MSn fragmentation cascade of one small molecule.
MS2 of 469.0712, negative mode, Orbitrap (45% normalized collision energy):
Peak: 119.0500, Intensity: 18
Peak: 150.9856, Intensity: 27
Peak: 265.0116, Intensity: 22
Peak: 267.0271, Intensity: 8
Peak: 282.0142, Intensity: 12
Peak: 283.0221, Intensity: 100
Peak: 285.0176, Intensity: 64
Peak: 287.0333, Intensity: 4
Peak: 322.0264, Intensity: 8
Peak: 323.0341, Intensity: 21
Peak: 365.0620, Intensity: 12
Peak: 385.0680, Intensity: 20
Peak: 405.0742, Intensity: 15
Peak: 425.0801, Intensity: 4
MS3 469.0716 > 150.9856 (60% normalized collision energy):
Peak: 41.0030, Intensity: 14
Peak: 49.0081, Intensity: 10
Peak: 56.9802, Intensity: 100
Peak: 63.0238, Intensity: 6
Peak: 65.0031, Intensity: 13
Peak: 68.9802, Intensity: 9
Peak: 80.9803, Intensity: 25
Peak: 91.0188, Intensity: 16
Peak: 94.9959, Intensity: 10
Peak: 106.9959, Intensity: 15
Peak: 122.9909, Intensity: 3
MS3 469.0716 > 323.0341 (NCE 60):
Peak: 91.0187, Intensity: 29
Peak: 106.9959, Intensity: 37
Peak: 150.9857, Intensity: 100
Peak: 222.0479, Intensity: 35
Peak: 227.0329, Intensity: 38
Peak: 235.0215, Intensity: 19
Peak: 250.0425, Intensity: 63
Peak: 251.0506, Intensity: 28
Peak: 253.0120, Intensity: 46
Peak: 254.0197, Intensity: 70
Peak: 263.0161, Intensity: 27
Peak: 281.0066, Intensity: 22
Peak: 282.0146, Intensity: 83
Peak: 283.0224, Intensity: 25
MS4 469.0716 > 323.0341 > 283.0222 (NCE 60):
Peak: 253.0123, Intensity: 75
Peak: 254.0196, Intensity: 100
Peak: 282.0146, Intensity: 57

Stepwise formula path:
C25H16F3O4S- -(C3H8F2O4)-> C22H8FS-
Q: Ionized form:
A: [M-H]-
Q: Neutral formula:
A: C25H17F3O4S
Q: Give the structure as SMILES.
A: c1(F)ccc(-c2sc3cc(O)ccc3c2Oc2ccc(C=CC(=O)O)cc2)c(C(C)(F)F)c1
